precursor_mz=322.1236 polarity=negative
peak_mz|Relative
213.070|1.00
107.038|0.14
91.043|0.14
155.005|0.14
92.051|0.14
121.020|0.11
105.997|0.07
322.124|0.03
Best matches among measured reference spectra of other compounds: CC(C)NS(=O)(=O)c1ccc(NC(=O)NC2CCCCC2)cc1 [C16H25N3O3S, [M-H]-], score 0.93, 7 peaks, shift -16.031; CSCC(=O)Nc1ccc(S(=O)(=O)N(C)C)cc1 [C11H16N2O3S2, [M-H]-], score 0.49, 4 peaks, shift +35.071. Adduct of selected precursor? [M-H]-. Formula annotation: C15H21N3O3S. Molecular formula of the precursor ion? C15H20N3O3S-. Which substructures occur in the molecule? aniline nitrogen, sulfonamide, benzene ring. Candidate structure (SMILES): Cc1noc(C)c1CNc1ccc(S(=O)(=O)NC(C)C)cc1. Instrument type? Bruker timsTOF Pro 2. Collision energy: 20/40/60 eV combined. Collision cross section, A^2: 180.6.
